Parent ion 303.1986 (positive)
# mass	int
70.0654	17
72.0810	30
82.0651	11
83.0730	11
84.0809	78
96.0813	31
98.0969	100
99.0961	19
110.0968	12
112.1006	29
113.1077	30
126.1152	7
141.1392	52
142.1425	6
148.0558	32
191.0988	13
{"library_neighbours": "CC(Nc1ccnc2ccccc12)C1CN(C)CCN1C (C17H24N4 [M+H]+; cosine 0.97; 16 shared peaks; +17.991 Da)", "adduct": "[M+H]+", "neutral_mass": "302.1907", "candidate_formulas": "C14H24F2N4O (-1.6 ppm), C17H23FN4 (+2.1 ppm), C7H21F3N10 (+3.5 ppm), C16H28ClFN2 (-3.9 ppm), C11H25F3N4O2 (-5.4 ppm); 10 CHNOPSFCl formulas within 10 ppm", "formula": "C17H23FN4", "smiles": "CC(Nc1ccnc2cc(F)ccc12)C1CN(C)CCN1C", "instrument": "Bruker timsTOF Pro 2", "collision_energy": "40 eV", "ccs": "168.7"}
